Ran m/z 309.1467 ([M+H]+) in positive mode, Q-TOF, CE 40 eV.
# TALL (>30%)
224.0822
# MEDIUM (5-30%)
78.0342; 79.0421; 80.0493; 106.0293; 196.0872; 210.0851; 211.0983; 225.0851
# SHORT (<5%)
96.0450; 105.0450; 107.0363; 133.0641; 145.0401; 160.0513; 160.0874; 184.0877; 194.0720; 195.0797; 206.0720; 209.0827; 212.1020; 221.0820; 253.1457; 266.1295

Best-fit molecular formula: C16H16N6O
Please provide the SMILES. CC(C)n1nnnc1-c1ccccc1NC(=O)c1ccncc1
What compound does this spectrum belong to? N-{2-[1-(propan-2-yl)-1H-1,2,3,4-tetrazol-5-yl]phenyl}pyridine-4-carboxamide
